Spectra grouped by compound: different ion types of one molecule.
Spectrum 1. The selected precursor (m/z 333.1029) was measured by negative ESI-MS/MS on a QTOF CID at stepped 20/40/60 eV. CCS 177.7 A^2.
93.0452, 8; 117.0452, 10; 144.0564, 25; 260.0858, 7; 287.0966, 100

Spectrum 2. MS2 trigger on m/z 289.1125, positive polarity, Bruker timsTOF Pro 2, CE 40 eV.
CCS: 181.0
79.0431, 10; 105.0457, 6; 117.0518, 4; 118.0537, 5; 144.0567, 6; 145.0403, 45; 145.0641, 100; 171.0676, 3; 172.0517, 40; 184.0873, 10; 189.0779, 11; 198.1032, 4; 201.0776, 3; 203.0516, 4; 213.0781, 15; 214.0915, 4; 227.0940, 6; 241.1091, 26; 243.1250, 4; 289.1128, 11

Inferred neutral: 288.1047 from 333.1029 as [M+HCOO]-, 288.1052 from 289.1125 as [M+H]+
1. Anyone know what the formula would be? C14H16N4OS
2. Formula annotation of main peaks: from the [M+H]+ precursor, 241.1091 C13H13N4O+; 213.0781 C11H9N4O+; 189.0779 C9H9N4O+; 172.0517 C9H6N3O+; 145.0403 C8H5N2O+
3. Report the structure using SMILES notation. CSC1(CNC(=O)c2cnn(-c3cccnc3)c2)CC1
